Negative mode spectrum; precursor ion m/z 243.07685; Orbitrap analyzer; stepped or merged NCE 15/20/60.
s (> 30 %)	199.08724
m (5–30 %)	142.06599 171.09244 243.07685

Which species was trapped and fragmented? [M-H]-
Which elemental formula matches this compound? C13H12N2O3
Annotated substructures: carboxylic acid; amide; benzene ring; pyridine
Structure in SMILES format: Cc1cc(C(=O)NCC(=O)O)nc2ccccc12
